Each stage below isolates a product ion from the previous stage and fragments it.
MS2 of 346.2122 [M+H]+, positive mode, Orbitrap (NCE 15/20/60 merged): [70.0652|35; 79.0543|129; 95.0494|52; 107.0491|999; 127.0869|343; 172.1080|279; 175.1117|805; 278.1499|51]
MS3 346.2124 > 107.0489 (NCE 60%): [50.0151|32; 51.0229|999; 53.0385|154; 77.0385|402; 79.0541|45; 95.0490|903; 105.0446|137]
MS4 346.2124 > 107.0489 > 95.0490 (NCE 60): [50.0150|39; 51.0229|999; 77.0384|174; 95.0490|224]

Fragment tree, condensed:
C19H28N3O3+ -(C12H21N3O2)-> C7H7O+ -(C)-> C6H7O+
Proposed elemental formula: C19H27N3O3. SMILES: CC1CN(C(=O)NCc2ccccc2OC2CCCC2)CC(=O)N1C.
